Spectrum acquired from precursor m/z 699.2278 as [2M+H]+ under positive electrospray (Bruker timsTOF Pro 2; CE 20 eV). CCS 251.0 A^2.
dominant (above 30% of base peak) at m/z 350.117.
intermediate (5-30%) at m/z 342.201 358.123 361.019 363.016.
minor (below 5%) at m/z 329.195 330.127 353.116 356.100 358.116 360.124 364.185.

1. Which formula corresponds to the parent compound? C16H19N3O4S
2. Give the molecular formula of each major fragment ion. 350.117 C16H20N3O4S+
